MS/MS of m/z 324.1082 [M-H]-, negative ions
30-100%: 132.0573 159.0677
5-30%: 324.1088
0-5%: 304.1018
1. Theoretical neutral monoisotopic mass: 325.1150
2. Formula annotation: C14H14F3N5O
3. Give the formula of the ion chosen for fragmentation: C14H13F3N5O-
4. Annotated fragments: 159.0677 C8H7N4-
5. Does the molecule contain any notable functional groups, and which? urea; benzene ring; trifluoromethyl
6. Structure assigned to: rac-1-(2-phenyl-2H-1,2,3-triazol-4-yl)-3-{[(1R,2R)-2-(trifluoromethyl)cyclopropyl]methyl}urea
7. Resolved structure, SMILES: O=C(NCC1CC1C(F)(F)F)Nc1cnn(-c2ccccc2)n1
8. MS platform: Bruker timsTOF Pro 2
9. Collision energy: 20 eV
10. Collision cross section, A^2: 176.7
